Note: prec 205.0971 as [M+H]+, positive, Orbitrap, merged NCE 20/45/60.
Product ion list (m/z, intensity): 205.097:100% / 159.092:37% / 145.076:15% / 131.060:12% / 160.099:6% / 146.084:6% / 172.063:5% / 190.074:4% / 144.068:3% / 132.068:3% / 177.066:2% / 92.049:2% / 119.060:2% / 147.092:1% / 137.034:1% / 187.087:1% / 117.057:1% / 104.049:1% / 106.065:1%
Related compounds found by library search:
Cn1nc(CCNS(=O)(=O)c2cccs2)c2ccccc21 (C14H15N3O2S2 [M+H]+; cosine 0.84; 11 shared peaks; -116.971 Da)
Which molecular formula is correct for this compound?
C11H12N2O2
Proposed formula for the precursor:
C11H13N2O2+
Key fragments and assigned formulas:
160.099 C10H12N2+; 159.092 C10H11N2+; 146.084 C9H10N2+; 145.076 C9H9N2+; 131.060 C8H7N2+
Best-matching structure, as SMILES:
C(C)c1nc2ccccc2n1CC(=O)O
